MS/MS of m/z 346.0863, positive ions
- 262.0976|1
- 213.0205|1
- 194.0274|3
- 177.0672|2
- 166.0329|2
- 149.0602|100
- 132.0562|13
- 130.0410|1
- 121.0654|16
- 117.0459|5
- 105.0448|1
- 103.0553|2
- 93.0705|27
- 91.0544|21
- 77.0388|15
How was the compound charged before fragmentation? [M+H]+
Deduce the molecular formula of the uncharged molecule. C16H15N3O4S
Identify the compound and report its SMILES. Cc1cc(S(=O)(=O)NCc2ccc(C#N)cn2)cc(C(=O)O)c1C
Instrument: Bruker timsTOF Pro 2
Collision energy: 40 eV
Collision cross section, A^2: 187.6
